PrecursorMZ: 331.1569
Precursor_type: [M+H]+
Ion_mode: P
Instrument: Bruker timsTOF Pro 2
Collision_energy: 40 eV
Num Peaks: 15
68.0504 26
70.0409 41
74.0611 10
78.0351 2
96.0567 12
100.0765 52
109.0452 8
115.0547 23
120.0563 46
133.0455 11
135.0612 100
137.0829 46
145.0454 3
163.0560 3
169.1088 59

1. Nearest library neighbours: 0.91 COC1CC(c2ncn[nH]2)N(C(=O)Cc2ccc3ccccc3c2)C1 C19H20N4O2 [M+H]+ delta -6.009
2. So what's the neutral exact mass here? 330.1492
3. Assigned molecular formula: C17H19FN4O2
4. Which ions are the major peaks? 169.1088 C7H13N4O+; 135.0612 C9H8F+; 133.0455 C9H6F+; 115.0547 C9H7+; 100.0765 C5H10NO+; 74.0611 C3H8NO+; 70.0409 C2H4N3+; 68.0504 C4H6N+
5. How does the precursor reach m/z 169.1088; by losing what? C10H7FO
6. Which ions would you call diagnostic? 109.0452 = fluorobenzyl
7. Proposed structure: COC1CC(c2ncn[nH]2)N(C(=O)CC=Cc2ccccc2F)C1
